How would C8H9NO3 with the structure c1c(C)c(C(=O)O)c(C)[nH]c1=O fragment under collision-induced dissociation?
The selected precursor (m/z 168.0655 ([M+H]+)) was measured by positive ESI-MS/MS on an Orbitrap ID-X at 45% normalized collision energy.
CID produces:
strong [> 30 %] at m/z 43.0178; 67.0541; 77.0385; 79.0541; 94.0650; 95.0490; 104.0493; 108.0443; 122.0599; 150.0548; 168.0655.
medium [5–30 %] at m/z 106.0650.
